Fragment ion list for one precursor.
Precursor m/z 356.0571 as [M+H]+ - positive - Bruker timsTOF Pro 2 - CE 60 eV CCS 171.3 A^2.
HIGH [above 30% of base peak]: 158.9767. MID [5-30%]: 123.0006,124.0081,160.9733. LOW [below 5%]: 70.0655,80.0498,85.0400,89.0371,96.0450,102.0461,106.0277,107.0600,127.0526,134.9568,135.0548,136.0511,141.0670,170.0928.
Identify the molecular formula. C15H15Cl2N3O3
Canonical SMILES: O=C(Cc1cccc(Cl)c1Cl)NC1COCC1Oc1cn[nH]c1
